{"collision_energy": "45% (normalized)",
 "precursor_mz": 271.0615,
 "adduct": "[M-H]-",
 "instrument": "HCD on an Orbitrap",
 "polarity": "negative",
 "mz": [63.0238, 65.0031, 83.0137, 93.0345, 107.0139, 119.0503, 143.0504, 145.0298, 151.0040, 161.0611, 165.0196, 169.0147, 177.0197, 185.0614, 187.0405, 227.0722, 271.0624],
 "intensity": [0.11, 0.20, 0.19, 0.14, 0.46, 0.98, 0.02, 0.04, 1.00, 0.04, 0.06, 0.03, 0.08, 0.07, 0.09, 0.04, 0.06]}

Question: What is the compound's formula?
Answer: C15H12O5
Question: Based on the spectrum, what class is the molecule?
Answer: Phenylpropanoids and polyketides > Linear 1,3-diarylpropanoids
Question: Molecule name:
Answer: naringenin chalcone
Question: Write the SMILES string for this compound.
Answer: O=C(C=Cc1ccc(O)cc1)c1c(O)cc(O)cc1O
